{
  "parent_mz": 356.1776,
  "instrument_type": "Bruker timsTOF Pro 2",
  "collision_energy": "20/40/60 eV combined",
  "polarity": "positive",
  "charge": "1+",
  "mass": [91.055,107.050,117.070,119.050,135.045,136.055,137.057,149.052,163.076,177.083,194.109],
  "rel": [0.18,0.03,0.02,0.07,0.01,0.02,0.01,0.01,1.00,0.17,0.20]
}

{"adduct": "[M+H]+", "neutral_mass": "355.1696", "precursor_ion": "C20H23FN3O2+", "fragments": "194.109 C10H13FN3+; 163.076 C10H11O2+; 91.055 C7H7+", "diagnostic_ions": "91.055 = benzyl/tropylium", "formula": "C20H22FN3O2", "rdbe": "11", "groups": "secondary amine, benzene ring, imidazole, aryl fluoride", "smiles": "CCn1c(CNC(C)c2ccc3c(c2)OCCO3)nc2c(F)cccc21", "name": "[1-(2,3-dihydro-1,4-benzodioxin-6-yl)ethyl][(1-ethyl-4-fluoro-1H-1,3-benzodiazol-2-yl)methyl]amine"}
